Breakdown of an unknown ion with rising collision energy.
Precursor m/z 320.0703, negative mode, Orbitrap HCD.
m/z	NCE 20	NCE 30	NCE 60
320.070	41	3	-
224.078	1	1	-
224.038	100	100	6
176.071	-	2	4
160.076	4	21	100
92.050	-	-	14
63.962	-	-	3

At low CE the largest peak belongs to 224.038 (C10H10NO3S-); by high CE, 160.076 (C10H10NO-) is largest.
ADDUCT: [M-H]-
FRAGMENTS: 224.038 C10H10NO3S-; 160.076 C10H10NO-; 92.050 C6H6N-
FORMULA: C14H15N3O4S
SMILES: S(=O)(=O)(Nc1cc(C)on1)c1ccc(NC(=O)C2CC2)cc1
NAME: N-(4-{[(5-methyl-3-isoxazolyl)amino]sulfonyl}phenyl)cyclopropanecarboxamide
